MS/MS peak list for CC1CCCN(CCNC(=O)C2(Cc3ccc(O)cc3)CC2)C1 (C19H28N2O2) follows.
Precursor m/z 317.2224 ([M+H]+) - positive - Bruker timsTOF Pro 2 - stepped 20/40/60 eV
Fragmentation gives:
77.0388; 5 / 91.0547; 6 / 107.0497; 46 / 111.0684; 5 / 124.0760; 15 /
126.1283; 5 / 147.0807; 14 / 174.0919; 15 / 218.1182; 97 / 317.2231; 100
CCS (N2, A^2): 179.2
